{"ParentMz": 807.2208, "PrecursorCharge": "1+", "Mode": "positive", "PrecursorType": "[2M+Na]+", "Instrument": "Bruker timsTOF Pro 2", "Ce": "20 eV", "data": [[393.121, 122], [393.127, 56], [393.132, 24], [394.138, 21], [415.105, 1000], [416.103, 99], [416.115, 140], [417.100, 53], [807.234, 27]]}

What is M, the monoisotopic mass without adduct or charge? 392.1154
Neutral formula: C17H20N4O5S
What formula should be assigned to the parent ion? C34H40N8NaO10S2+
